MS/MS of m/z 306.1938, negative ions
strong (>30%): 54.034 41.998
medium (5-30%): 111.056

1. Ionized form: [M-H]-
2. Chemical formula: C15H25N5O2
3. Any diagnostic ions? 41.998 = cyanate
4. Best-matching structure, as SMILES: CCNC(=O)N1CCC(NC(=O)c2cc(C(C)C)nn2C)C1
5. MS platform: Orbitrap ID-X
6. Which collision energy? NCE 60%
